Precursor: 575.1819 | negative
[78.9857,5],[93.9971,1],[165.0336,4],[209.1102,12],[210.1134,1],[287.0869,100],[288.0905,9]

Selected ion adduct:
[2M-H]-
Which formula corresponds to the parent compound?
C12H17FN2O3S
Elemental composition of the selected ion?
C24H33F2N4O6S2-
Total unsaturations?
5
Annotated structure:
C(CNC(=O)C(C)NS(C)(=O)=O)c1ccc(F)cc1
Instrument:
Bruker timsTOF Pro 2
Energy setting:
stepped 20/40/60 eV
CCS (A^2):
227.3
